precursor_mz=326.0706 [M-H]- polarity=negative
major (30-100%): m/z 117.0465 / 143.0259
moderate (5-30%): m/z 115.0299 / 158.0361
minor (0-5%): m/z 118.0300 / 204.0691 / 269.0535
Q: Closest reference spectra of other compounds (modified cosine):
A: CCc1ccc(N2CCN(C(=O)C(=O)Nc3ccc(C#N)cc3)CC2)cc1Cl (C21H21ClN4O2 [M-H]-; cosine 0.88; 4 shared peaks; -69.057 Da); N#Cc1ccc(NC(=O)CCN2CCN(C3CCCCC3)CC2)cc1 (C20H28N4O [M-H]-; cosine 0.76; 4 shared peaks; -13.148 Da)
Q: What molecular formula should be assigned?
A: C17H14ClN3O2
Q: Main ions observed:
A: 158.0361 C8H4N3O-, 143.0259 C8H3N2O-, 117.0465 C7H5N2-, 115.0299 C7H3N2-
Q: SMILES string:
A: c1(NC(=O)c2cccc(Cl)c2C)ccc(-c2nnc(C)o2)cc1
Q: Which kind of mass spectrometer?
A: Bruker timsTOF Pro 2
Q: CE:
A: 60 eV
Q: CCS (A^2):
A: 182.3
